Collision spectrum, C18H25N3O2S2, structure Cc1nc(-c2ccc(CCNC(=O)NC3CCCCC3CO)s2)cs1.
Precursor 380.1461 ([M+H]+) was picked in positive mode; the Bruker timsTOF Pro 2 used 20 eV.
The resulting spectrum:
mz: [95.086,130.123,208.025,225.052,251.032,362.136,380.147]
intensity: [27,287,217,1000,47,181,223]
label: ["C7H11+","C7H16NO+","C10H10NS2+","C10H13N2S2+","C11H11N2OS2+","C18H24N3OS2+","C18H26N3O2S2+"]
